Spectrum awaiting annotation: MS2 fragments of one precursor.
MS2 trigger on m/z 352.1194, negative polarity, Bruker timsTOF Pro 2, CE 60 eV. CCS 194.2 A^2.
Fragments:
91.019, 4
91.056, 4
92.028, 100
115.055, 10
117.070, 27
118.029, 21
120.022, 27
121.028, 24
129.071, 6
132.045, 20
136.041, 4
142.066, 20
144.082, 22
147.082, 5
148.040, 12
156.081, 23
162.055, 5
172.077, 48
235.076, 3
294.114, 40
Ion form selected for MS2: [M-H]-
Write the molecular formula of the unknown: C20H19NO5
What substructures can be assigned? carboxylic acid, amide, benzene ring, pyrrolidine
What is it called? 2-[4-({3H-spiro[2-benzofuran-1,3'-pyrrolidin]-1'-yl}carbonyl)phenoxy]acetic acid
Write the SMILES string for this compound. O=C(O)COc1ccc(C(=O)N2CCC3(C2)OCc2ccccc23)cc1
